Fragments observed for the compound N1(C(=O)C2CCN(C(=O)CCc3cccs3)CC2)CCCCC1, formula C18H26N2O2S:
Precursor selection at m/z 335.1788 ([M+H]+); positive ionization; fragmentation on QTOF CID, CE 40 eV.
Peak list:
over 30%: [112.077 [C6H10NO+],84.081 [C5H10N+],197.165 [C11H21N2O+],86.097 [C5H12N+]]
5 to 30%: [97.011 [C5H5S+],98.097 [C6H12N+],168.139 [C10H18NO+],222.095 [C12H16NOS+]]
CCS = 173.7
